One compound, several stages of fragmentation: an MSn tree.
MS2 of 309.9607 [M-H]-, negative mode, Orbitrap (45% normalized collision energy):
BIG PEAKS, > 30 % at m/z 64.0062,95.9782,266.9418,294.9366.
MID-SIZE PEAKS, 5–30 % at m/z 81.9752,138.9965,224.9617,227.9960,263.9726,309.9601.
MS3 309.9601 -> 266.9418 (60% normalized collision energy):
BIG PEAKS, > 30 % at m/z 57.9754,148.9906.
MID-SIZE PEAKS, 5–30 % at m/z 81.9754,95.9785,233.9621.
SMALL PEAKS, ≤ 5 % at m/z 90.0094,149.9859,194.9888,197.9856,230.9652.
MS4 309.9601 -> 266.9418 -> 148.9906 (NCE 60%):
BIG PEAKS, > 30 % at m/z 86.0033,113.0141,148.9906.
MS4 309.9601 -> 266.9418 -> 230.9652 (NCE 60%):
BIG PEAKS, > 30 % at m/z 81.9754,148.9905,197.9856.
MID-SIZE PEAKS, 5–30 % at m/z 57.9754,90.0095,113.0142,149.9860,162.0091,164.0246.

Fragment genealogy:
C12H6Cl2N3OS- -(C2H3O)-> C10H3Cl2N3S- -(ClH)-> C10H2ClN3S-
Best-fit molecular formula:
C12H7Cl2N3OS
Structure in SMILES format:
CSc1nc(-c2ccc(Cl)cc2Cl)[nH]c(=O)c1C#N
